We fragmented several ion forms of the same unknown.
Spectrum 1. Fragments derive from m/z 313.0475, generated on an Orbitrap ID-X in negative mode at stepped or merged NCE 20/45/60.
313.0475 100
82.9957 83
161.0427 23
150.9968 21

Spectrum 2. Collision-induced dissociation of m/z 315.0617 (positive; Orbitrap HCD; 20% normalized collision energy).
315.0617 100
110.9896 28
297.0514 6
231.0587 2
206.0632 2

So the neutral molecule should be 314.0548 from 313.0475 as [M-H]-, 314.0544 from 315.0617 as [M+H]+.
- State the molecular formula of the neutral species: C16H14N2OS2
- What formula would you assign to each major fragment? from the [M-H]- precursor, 82.9957 C4H3S-
- 2D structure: N(C(=O)c1cccs1)c1nc(-c2cc(C)ccc2C)cs1
